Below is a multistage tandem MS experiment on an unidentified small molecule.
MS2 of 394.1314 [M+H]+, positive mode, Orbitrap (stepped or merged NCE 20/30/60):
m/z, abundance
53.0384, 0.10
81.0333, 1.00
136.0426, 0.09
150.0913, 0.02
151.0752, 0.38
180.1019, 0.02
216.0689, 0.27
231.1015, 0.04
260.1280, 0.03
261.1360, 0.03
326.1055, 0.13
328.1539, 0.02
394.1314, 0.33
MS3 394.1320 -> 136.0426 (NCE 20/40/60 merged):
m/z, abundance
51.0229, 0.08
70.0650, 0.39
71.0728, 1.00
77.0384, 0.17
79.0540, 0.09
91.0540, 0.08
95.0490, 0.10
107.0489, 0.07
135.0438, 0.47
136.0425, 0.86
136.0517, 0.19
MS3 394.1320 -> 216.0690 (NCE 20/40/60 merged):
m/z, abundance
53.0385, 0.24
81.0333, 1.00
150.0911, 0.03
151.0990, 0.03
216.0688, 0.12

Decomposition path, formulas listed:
C19H24NO6S+ -(C15H14O4)-> C4H10NO2S+
C19H24NO6S+ -(C10H10O3)-> C9H14NO3S+
Identify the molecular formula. C19H23NO6S
Structure, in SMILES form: COc1ccc(CC(=O)N2CCC(S(=O)(=O)Cc3ccco3)C2)cc1OC
